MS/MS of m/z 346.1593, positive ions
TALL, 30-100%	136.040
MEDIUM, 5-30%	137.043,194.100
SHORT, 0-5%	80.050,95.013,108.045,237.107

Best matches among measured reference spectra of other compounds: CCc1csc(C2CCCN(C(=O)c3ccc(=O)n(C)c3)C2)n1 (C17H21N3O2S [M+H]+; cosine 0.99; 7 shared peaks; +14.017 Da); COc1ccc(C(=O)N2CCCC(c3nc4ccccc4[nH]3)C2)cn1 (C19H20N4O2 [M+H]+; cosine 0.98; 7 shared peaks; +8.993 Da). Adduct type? [M+H]+. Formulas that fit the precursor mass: C12H29Cl2N5S (-0.1 ppm), C18H23N3O2S (+2.7 ppm), C10H27N5O4S2 (+4.6 ppm), C13H21F2N7S (-7.8 ppm), C12H28NO8P (-9.4 ppm); 59 CHNOPSFCl formulas within 10 ppm. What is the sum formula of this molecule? C18H23N3O2S. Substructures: amide; pyridine; piperidine; thiazole. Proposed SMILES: CC(C)c1csc(C2CCCN(C(=O)c3ccc(=O)n(C)c3)C2)n1. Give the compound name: 1-methyl-5-{3-[4-(propan-2-yl)-1,3-thiazol-2-yl]piperidine-1-carbonyl}-1,2-dihydropyridin-2-one. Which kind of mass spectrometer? Bruker timsTOF Pro 2. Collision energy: 40 eV. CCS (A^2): 183.8.
